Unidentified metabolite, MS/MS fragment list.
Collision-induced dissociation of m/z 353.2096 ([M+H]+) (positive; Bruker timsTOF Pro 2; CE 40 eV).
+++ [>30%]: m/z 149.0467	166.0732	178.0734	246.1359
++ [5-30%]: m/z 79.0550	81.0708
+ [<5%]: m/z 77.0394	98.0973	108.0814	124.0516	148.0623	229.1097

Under [M+H]+, neutral M equals 353.2096 - 1.0073 = 352.2023 Da.
Searched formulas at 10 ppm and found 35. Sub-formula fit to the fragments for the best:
C16H25FN6O2 +0.1 ppm, 88%
C16H33FN2OS2 +1.4 ppm, 52%
C19H24N6O +3.3 ppm, 90%
C19H32N2S2 +4.6 ppm, 58%
C16H28N6OS -6.3 ppm, 88%
C19H24N6O (+3.3 ppm, RDBE 11) gives the best fit to the product ions.
How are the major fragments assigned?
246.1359 C12H16N5O+, loss of C7H9N
178.0734 C7H8N5O+, loss of C12H17N
166.0732 C6H8N5O+, loss of C13H17N
149.0467 C6H5N4O+, loss of C13H20N2
81.0708 C6H9+, loss of C13H16N6O
The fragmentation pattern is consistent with Cc1ccccc1NC1(CNc2nc3c(cnn3C)c(=O)[nH]2)CCCC1, formula C19H24N6O.
